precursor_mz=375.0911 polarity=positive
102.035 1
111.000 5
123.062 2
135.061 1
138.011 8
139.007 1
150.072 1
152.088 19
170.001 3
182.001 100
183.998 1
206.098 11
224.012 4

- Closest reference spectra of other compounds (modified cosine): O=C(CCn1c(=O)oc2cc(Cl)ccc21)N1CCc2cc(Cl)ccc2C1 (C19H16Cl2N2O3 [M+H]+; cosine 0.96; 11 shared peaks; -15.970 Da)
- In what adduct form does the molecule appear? [M+H]+
- Monoisotopic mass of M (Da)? 374.0833
- From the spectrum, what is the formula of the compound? C19H16ClFN2O3
- For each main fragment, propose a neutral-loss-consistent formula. 224.012 C10H7ClNO3+; 206.098 C12H13FNO+; 152.088 C9H11FN+
- What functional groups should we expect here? amide, benzene ring, aryl fluoride, aryl chloride
- Enter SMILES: c1cc(Cl)cc2oc(=O)n(CCC(=O)N3CCc4cc(F)ccc4C3)c12
- Instrument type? Bruker timsTOF Pro 2
- Energy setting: 40 eV
- CCS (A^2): 188.8
